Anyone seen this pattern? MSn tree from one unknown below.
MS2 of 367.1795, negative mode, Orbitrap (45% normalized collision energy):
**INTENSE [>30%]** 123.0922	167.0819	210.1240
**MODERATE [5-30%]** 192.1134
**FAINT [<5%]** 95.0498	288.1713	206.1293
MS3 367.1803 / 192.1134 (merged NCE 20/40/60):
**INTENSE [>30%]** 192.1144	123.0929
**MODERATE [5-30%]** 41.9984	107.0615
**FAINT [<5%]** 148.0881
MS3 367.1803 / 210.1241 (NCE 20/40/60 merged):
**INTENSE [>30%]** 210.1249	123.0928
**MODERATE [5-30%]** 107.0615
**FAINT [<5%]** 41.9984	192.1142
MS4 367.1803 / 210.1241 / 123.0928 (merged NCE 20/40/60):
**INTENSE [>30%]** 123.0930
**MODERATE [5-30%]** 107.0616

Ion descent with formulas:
C17H27N4O3S-, minus C7H13NO2S gives C10H14N3O-
C17H27N4O3S-, minus C7H11NOS gives C10H16N3O2-, minus C3H5NO2 gives C7H11N2-
Q: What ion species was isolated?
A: [M-H]-
Q: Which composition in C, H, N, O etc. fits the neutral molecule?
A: C17H28N4O3S
Q: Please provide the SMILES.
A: CN=S1(=O)CCC2(CC1)CN(C(=O)c1nc[nH]c1C(C)(C)C)CCO2
